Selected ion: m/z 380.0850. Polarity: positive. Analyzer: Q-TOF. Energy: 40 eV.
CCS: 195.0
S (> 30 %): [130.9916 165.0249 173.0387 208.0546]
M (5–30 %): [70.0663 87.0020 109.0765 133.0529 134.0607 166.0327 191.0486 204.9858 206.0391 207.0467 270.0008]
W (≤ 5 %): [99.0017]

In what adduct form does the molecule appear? [M+H]+. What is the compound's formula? C15H17N5O3S2. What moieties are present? methoxy; sulfonamide; benzene ring; imidazole. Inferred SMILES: COc1cccc(-c2nsc(NS(=O)(=O)c3cn(C(C)C)cn3)n2)c1. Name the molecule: N-[3-(3-methoxyphenyl)-1,2,4-thiadiazol-5-yl]-1-(propan-2-yl)-1H-imidazole-4-sulfonamide.
